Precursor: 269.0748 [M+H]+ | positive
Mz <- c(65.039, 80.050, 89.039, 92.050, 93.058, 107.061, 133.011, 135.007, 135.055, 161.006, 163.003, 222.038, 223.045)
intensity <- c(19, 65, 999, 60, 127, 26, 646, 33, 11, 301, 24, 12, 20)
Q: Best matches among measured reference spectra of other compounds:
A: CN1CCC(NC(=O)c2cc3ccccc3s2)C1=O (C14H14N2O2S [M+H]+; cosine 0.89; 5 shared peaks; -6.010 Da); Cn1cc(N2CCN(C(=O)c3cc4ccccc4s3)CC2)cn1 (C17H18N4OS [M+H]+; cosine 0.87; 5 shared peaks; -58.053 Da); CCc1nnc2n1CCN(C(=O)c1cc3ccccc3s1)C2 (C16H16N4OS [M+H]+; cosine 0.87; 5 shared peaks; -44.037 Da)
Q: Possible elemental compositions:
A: C15H12N2OS (+1.8 ppm), C7H8F4N6O (-7.6 ppm), C6H11F2N6O2P (+9.7 ppm); 33 CHNOPSFCl formulas within 10 ppm
Q: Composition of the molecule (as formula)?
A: C15H12N2OS
Q: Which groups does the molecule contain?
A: amide, benzene ring, pyridine, thiophene
Q: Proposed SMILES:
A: O=C(NCc1cccnc1)c1csc2ccccc12
Q: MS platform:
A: Bruker timsTOF Pro 2
Q: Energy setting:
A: 60 eV
Q: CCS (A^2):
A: 168.2
